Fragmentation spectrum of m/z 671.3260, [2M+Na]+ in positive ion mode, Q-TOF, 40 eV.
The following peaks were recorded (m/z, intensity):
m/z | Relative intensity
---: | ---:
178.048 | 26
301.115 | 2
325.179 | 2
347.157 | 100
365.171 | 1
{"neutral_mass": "324.1685", "precursor_ion": "C32H48N4NaO10+", "fragments": "347.157 C16H24N2NaO5+, 178.048 C7H9NNaO3+", "formula": "C16H24N2O5", "rdbe": "6", "groups": "carboxylic acid; amide", "smiles": "CCOC1CC(NC(=O)c2cc(C(C)C)on2)(C(=O)O)C1(C)C"}
